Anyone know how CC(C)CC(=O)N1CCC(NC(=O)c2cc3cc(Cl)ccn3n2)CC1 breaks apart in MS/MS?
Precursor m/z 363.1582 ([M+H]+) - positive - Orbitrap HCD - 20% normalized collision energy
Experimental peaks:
strong, above 30% of base peak: 279.101 | medium, 5-30%: 84.081, 168.138, 363.158 | weak, below 5%: 57.070, 262.074
